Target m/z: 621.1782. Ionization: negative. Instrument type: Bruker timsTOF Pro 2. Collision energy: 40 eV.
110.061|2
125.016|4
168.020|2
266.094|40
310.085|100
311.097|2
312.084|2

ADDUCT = [2M-H]-
FORMULA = C15H18ClNO4
SMILES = Cc1cc(C(=O)NC(C(=O)O)C2CCOCC2)ccc1Cl
